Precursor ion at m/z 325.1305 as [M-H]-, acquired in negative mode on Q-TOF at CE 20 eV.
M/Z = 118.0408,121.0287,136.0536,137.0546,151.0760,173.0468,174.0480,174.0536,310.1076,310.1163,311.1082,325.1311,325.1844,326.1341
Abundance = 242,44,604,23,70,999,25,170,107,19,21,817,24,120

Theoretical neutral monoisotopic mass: 326.1379. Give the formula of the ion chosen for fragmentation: C17H17N4O3-. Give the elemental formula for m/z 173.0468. C8H5N4O-. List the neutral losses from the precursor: CH3 (a methyl radical) to 310.1076. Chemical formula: C17H18N4O3. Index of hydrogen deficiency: 11. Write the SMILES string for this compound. COc1ccc(CC(=O)NCc2nnc3ccccn23)cc1OC.
